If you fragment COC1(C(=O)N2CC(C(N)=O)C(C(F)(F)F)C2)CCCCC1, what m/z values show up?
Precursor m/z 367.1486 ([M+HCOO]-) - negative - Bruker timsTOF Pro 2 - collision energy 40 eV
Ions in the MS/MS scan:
strong (>30%): 156.103 [C8H14NO2-] 261.125
medium (5-30%): 92.015 [C5H2NO-] 112.020 [C5H3FNO-] 124.076 [C7H10NO-] 186.092 201.103 [C12H13N2O-] 281.132
weak (<5%): 122.023 [C4H3F3N-] 132.025 152.033 [C5H5F3NO-]
CCS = 179.3
